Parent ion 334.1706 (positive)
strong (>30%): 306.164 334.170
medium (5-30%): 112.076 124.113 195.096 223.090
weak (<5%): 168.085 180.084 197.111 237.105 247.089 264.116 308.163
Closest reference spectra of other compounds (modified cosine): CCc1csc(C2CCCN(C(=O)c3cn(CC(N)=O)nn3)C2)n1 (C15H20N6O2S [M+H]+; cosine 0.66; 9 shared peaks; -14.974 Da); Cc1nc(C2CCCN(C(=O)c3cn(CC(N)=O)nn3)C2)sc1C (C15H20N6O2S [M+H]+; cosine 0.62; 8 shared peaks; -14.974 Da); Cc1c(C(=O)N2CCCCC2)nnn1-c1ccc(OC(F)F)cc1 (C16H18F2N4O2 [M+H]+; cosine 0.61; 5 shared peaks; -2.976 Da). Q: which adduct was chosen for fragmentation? [M+H]+. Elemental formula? C16H23N5OS. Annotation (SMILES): Cc1nc(C2CCCN(C(=O)c3cn(C(C)C)nn3)C2)sc1C. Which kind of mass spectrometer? Bruker timsTOF Pro 2. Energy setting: 20 eV. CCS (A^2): 179.0.
